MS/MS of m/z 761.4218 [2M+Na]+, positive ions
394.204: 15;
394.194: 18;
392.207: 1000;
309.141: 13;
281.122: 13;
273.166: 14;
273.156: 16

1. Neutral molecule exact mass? 369.2165
2. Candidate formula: C20H27N5O2
3. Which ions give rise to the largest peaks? 392.207 C20H27N5NaO2+
4. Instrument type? Bruker timsTOF Pro 2
5. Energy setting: 20/40/60 eV combined
6. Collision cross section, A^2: 277.7
